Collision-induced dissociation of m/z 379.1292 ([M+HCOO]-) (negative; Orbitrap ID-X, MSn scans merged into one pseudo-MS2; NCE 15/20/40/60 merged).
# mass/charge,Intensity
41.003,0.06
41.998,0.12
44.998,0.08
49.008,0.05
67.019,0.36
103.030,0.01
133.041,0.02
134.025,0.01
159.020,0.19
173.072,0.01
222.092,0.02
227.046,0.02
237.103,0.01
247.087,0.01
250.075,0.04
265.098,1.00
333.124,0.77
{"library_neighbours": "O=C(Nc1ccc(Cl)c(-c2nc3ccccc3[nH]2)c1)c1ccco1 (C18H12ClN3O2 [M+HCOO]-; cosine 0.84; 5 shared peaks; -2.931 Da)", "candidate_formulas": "C20H18N2O3 (-2.2 ppm), C9H23FN4O6S (-3.7 ppm), C13H23FN4OS2 (+3.8 ppm), C12H25ClF2N2O2S (+5.0 ppm); 31 CHNOPSFCl formulas within 5 ppm", "formula": "C20H18N2O3", "precursor_ion": "C21H19N2O5-", "fragments": "333.124 C20H17N2O3-; 265.098 C16H13N2O2-; 250.075 C15H10N2O2-; 159.020 C8H3N2O2-; 67.019 C4H3O-; 49.008 C4H-; 41.998 CNO-", "neutral_losses": "CH2O2 (formic acid from the adduct) to 333.124", "rdbe": "13", "smiles": "CCc1ccc(C(=O)Nc2cccc(NC(=O)c3ccco3)c2)cc1"}
